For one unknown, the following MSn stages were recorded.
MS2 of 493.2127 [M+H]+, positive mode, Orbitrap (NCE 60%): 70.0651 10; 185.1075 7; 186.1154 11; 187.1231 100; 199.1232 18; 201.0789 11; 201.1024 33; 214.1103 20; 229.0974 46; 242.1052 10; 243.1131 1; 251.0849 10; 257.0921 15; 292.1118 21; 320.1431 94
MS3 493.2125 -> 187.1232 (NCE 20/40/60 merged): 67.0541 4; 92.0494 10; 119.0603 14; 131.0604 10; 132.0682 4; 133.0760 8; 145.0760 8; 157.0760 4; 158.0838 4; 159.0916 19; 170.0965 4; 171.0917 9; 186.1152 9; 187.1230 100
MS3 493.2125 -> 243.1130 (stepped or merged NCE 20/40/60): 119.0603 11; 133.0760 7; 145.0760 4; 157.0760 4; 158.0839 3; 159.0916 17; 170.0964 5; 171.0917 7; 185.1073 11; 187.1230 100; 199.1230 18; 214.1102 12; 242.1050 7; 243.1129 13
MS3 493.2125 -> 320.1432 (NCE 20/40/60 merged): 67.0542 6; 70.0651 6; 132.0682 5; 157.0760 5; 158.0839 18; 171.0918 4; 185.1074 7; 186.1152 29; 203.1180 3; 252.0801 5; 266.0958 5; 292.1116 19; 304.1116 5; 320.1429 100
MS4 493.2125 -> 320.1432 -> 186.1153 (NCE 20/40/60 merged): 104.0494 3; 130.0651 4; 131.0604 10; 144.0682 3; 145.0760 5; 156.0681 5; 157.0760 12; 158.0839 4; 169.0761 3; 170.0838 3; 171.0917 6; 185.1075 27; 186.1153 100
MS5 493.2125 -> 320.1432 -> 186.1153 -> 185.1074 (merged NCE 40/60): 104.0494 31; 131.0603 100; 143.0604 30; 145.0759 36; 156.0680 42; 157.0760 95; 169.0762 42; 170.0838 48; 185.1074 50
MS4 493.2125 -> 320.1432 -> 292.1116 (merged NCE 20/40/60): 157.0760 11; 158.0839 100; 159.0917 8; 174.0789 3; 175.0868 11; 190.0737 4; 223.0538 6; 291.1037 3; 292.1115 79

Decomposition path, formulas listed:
C23H33N4O6S+ -(C11H18N2O6S)-> C12H15N2+
C23H33N4O6S+ -(C9H18N2O4S)-> C14H15N2O2+
C23H33N4O6S+ -(C7H11NO4)-> C16H22N3O2S+ -(C4H8NO2S)-> C12H14N2+ -(H)-> C12H13N2+
C23H33N4O6S+ -(C7H11NO4)-> C16H22N3O2S+ -(C2H4)-> C14H18N3O2S+
{"formula": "C23H32N4O6S", "smiles": "O=C(CN1C(=O)C2CCCCN2c2ccc(S(=O)(=O)N3CCCC3)cc21)NCC1COCCO1"}
